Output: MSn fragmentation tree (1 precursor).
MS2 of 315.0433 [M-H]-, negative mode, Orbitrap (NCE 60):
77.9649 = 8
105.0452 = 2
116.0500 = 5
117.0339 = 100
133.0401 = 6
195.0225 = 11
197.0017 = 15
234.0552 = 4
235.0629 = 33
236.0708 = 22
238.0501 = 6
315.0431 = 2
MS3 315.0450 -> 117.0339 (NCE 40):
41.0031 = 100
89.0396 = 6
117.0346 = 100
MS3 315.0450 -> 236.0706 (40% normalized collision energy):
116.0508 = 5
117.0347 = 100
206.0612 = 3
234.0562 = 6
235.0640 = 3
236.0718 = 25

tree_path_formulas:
C15H11N2O4S- -(C7H6N2O3S)-> C8H5O-
C15H11N2O4S- -(HNO2S)-> C15H10NO2-
formula	C15H12N2O4S
smiles	NS(=O)(=O)c1ccc(Nc2cc(=O)oc3ccccc23)cc1
